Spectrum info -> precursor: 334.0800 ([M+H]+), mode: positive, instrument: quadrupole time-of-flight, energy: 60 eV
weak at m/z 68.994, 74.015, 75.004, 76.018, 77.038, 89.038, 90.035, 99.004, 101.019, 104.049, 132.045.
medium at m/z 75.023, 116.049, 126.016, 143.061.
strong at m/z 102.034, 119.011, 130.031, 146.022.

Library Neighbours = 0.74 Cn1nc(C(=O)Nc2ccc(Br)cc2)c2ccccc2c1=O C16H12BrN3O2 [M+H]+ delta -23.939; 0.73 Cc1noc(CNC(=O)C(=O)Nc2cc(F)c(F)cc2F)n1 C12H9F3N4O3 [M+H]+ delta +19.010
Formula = C16H10F3N3O2
Precursor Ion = C16H11F3N3O2+
Fragments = 146.022 C6H3F3N+
Rdbe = 12
Smiles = Cn1nc(C(=O)Nc2ccc(F)c(F)c2F)c2ccccc2c1=O
